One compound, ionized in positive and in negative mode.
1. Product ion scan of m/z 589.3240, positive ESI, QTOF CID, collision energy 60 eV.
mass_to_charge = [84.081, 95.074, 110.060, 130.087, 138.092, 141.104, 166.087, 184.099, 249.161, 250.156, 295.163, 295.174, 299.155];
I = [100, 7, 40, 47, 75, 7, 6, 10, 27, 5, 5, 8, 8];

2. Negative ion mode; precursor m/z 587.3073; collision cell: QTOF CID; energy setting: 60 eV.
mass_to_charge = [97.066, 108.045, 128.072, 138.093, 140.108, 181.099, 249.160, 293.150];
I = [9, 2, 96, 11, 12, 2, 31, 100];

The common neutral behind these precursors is 294.1584 from 589.3240 as [2M+H]+, 294.1573 from 587.3073 as [2M-H]-.
Question: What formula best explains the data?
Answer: C15H22N2O4
Question: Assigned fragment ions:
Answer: from the [2M+H]+ precursor, 249.161 C14H21N2O2+; 138.092 C8H12NO+; 130.087 C6H12NO2+; 110.060 C6H8NO+; 84.081 C5H10N+
Question: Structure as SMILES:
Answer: c1(CC(C)C(=O)NC2(C(=O)O)CCCC2)c(C)noc1C
Question: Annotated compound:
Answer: 1-[3-(3,5-dimethyl-1,2-oxazol-4-yl)-2-methylpropanamido]cyclopentane-1-carboxylic acid
